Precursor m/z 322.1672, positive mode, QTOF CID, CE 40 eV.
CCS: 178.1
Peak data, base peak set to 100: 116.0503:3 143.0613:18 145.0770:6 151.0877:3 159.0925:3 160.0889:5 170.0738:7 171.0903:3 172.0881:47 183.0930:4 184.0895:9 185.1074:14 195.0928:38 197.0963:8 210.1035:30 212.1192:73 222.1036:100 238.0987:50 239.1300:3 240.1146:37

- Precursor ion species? [M+H]+
- Exact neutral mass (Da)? 321.1590
- Fragmentation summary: 238.0987 C14H12N3O+; 212.1192 C13H14N3+; 172.0881 C10H10N3+
- Anyone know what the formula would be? C18H19N5O
- In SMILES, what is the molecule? N#Cc1cc2c(nc1N1CCC(c3nc(C4CC4)no3)C1)CCC2
- Which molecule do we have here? 2-[3-(3-cyclopropyl-1,2,4-oxadiazol-5-yl)pyrrolidin-1-yl]-5H,6H,7H-cyclopenta[b]pyridine-3-carbonitrile
